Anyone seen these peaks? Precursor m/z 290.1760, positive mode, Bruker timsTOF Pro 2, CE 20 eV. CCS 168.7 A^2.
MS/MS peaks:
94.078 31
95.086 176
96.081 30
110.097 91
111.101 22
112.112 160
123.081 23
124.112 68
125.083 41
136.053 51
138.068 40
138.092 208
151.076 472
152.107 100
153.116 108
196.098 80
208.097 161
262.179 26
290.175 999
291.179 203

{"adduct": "[M+H-H2O]+", "neutral_mass": "307.1784", "precursor_ion": "C17H24NO3+", "fragments": "208.097 C11H14NO3+; 153.116 C9H15NO+; 152.107 C9H14NO+; 151.076 C9H11O2+; 138.092 C8H12NO+; 112.112 C7H14N+; 110.097 C7H12N+; 95.086 C7H11+", "formula": "C17H25NO4", "rdbe": "6", "groups": "amide, alcohol, methoxy, benzene ring", "smiles": "c1cc(C)cc(OC)c1OCC(=O)N1CCCC(C)(O)CC1"}
